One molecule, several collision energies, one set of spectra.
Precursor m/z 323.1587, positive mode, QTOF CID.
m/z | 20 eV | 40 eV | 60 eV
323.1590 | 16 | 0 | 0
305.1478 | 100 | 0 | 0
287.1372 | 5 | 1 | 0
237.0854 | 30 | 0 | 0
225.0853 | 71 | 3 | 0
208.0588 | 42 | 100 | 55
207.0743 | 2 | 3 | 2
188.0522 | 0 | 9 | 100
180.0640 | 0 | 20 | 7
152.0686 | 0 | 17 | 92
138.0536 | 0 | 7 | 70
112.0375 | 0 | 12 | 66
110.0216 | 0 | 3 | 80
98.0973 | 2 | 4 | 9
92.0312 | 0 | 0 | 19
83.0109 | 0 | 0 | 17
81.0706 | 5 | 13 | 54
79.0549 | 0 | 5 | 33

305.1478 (C14H20F3N2O2+) dominates at low energy and 188.0522 (C8H8F2NO2+) at high energy.
Selected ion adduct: [M+H]+
Anyone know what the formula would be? C14H21F3N2O3
Substance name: N-{[(1S,2R)-2-hydroxycyclopentyl]methyl}-2-oxo-1-(2,2,2-trifluoroethyl)piperidine-3-carboxamide
Q: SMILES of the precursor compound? O=C(NCC1CCCC1O)C1CCCN(CC(F)(F)F)C1=O
